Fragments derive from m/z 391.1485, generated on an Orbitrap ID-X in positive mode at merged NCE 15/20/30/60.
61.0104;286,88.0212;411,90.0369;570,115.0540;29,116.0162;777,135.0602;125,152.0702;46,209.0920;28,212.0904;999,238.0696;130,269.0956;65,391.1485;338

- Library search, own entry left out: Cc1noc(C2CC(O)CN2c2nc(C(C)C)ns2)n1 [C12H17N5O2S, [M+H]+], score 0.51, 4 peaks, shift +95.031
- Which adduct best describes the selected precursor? [M+H]+
- Chemical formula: C20H23FN2O3S
- SMILES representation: COc1ccc(NC(=O)N2CCSC(c3ccccc3F)CC2)cc1OC
- Which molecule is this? N-(3,4-dimethoxyphenyl)-7-(2-fluorophenyl)-1,4-thiazepane-4-carboxamide
